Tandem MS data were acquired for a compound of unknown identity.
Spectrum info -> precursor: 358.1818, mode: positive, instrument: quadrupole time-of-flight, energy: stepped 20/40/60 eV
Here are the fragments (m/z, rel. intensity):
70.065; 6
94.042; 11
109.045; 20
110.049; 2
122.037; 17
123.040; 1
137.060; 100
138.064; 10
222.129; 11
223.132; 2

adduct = [M+H]+
formula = C21H24FNO3
smiles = COc1cc(CN(C(=O)C(C)Cc2ccccc2F)C2CC2)ccc1O
